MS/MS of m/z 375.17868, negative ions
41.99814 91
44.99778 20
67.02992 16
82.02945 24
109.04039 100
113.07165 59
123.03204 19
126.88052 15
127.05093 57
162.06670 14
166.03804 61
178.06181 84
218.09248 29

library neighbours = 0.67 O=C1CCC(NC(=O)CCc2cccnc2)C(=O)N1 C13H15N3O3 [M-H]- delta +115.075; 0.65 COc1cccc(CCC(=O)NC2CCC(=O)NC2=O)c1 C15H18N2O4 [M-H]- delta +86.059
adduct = [M-H]-
neutral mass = 376.1859
formula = C17H24N6O4
smiles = Cn1cncc1CC(NC(=O)C1CCC(=O)N1)C(=O)N1CCCC1C(N)=O
instrument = Orbitrap ID-X
collision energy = 60% (normalized)
